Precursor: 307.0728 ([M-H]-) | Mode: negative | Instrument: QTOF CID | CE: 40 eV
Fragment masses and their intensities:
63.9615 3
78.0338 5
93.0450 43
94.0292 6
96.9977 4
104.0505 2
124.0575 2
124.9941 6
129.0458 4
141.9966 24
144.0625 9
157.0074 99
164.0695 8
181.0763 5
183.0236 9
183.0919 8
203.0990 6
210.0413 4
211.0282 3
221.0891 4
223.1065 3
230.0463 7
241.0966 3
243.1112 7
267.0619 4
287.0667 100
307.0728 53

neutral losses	FH (hydrogen fluoride) to 287.0667
formula	C12H15F3N2O2S
smiles	O=S(=O)(NC1CCC(C(F)(F)F)CC1)c1cccnc1
